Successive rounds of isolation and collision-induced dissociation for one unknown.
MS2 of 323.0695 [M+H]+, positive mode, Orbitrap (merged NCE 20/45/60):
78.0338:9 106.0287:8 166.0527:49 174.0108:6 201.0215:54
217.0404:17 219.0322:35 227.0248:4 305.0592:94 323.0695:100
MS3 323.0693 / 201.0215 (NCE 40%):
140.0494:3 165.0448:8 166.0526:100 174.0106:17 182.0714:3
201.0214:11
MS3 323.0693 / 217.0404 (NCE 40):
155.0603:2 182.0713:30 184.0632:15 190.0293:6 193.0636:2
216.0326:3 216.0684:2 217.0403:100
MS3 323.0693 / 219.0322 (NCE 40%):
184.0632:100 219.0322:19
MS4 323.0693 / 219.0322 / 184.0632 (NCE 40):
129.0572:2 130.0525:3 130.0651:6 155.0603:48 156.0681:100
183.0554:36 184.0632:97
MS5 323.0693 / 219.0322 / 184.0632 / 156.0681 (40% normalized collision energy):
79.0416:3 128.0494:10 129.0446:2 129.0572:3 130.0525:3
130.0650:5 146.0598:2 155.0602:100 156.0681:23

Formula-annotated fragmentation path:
C17H12ClN4O+, minus C6H6N2O gives C11H6ClN2+
{"formula": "C17H11ClN4O", "smiles": "O=C(Nc1cc(Cl)cc2c1[nH]c1cnccc12)c1cccnc1"}
